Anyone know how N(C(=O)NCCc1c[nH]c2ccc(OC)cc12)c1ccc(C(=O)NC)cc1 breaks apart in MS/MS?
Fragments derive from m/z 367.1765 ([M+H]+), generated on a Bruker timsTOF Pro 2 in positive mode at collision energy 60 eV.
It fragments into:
Peak: 77.0387, Intensity: 8; Peak: 92.0501, Intensity: 14; Peak: 94.0655, Intensity: 17; Peak: 115.0551, Intensity: 14; Peak: 120.0452, Intensity: 42; Peak: 130.0657, Intensity: 39; Peak: 131.0737, Intensity: 83; Peak: 142.0657, Intensity: 9; Peak: 143.0733, Intensity: 53; Peak: 146.0240, Intensity: 20; Peak: 158.0609, Intensity: 9; Peak: 159.0686, Intensity: 100; Peak: 174.0919, Intensity: 45
